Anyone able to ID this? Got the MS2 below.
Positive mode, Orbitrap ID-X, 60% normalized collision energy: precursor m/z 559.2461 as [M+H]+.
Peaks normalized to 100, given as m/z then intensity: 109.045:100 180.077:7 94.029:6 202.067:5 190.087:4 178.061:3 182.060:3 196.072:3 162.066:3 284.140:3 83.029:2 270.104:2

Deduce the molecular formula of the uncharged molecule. C30H31FN6O4. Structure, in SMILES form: c1(Cn2nc(C(=O)Nc3cc(C)c(OC)c(C)c3)c3c2C(C)(C(N)=O)CN(C(=O)c2ccc[nH]2)C3)ccc(F)cc1.
